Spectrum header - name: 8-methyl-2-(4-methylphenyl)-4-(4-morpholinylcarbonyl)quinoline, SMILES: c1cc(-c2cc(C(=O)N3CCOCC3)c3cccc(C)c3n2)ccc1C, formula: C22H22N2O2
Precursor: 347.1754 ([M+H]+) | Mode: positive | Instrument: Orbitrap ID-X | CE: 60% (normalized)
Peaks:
strong (>30%): 234.1281 [C17H16N+]
medium (5-30%): 219.1047 [C16H13N+] 233.1203 [C17H15N+] 262.1230 [C18H16NO+] 347.1755 [C22H23N2O2+]
weak (<5%): 70.0287 [C3H4NO+] 105.0699 142.0652 [C10H8N+] 218.0968 [C16H12N+] 232.1126 [C17H14N+] 247.0995 [C17H13NO+] 247.1359 265.1101 319.1807 [C21H23N2O+]
